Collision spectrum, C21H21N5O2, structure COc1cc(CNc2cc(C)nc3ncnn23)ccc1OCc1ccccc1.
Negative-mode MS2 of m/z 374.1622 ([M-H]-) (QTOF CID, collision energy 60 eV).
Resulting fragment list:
  267.076|999
  239.081|933
  238.073|650
  133.052|364 C6H5N4-
  266.069|319
  133.017|278
  134.025|274
  106.042|236
  212.069|219
  107.036|194
  239.087|187
  135.032|150
  213.080|139
  282.098|118
  266.064|114
  147.055|91
CCS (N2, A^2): 203.3
